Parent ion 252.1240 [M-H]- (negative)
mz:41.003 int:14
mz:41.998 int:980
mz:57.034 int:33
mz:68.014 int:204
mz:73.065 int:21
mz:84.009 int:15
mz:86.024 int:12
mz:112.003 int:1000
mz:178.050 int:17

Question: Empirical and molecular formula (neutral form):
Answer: C13H19NO4
Question: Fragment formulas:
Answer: 112.003 C4H2NO3-, 68.014 C3H2NO-, 57.034 C3H5O-, 41.998 CNO-
Question: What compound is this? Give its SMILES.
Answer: CC(C)(C)OC(=O)NC1C2C=CC(C2)C1C(=O)O
Question: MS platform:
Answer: Orbitrap ID-X
Question: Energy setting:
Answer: NCE 60
